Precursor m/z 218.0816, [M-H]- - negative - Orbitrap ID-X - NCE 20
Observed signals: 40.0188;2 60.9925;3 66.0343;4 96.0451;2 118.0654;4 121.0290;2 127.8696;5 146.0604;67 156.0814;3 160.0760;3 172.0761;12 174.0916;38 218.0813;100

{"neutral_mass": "219.0895", "precursor_ion": "C12H12NO3-", "fragments": "174.0916 C11H12NO-, 172.0761 C11H10NO-, 146.0604 C9H8NO-", "neutral_losses": "CO2 (carbon dioxide) to 174.0916, CH2O2 (formic acid (or H2O + CO)) to 172.0761", "formula": "C12H13NO3", "rdbe": "7", "groups": "carboxylic acid, amide, benzene ring, pyrrolidine", "smiles": "O=C(O)C1CCCN1C(=O)c1ccccc1"}
